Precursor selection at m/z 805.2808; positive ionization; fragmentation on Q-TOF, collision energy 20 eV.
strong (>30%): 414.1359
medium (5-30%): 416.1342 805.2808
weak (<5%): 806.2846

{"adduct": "[2M+Na]+", "formula": "C20H25NO5S", "precursor_ion": "C40H50N2NaO10S2+"}
